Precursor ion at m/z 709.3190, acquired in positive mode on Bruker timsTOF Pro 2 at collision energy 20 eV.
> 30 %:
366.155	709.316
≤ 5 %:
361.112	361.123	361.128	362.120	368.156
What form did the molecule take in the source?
[2M+Na]+
From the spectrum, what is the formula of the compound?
C17H21N5O3
